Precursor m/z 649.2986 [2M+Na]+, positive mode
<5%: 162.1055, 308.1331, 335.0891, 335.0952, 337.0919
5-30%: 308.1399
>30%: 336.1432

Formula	C16H19N5O2
Rdbe	10
Smiles	O=C(CCNC(=O)C1CCC1)Nc1ccccc1-n1ccnn1
Instrument	Bruker timsTOF Pro 2
Collision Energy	40 eV
Ccs	245.8
